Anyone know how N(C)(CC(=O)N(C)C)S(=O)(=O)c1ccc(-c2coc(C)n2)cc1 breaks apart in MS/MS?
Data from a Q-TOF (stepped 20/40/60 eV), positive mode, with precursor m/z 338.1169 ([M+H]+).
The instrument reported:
mz,intensity,formula
89.0396,19,
117.0343,6,
158.0607,100,C10H8NO+
174.0555,12,
186.0672,11,
222.0225,64,C10H8NO3S+
265.0645,54,C12H13N2O3S+
338.1177,19,C15H20N3O4S+
CCS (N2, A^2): 180.9
